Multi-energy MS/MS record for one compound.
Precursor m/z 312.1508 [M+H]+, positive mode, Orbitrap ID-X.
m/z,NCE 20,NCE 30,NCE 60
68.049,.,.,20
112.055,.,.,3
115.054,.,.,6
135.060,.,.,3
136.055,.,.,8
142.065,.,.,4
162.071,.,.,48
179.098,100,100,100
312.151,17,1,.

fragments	179.098 C10H12FN2+, 162.071 C10H9FN+, 68.049 C4H6N+
formula	C18H18FN3O
smiles	Cc1cccc(NC(=O)N(C2=NCCC2)c2cccc(F)c2)c1
